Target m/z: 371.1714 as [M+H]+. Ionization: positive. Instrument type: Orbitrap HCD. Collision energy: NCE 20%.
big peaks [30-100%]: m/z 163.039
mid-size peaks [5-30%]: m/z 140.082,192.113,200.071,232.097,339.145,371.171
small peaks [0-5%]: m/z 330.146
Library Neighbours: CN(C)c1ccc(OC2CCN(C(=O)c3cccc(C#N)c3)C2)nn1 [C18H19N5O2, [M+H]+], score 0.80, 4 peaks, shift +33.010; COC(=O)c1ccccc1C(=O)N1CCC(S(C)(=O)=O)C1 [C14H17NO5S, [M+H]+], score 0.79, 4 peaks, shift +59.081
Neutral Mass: 370.1641
Candidate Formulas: C19H22N4O4 (0.0 ppm), C18H30Cl2F2O (-0.1 ppm), C15H26F3N2O3P (+2.2 ppm), C12H19F5N8 (-3.1 ppm), C10H21F3N10S (+4.8 ppm); 39 CHNOPSFCl formulas within 5 ppm
Formula: C19H22N4O4
Smiles: COC(=O)c1ccccc1C(=O)N1CCC(Oc2ccc(N(C)C)nn2)C1
